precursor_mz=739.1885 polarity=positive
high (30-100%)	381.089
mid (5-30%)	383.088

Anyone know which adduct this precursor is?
[2M+Na]+
Elemental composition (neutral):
C18H18N2O4S
Which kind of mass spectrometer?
Bruker timsTOF Pro 2
CE:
20 eV
Collision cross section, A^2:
248.5
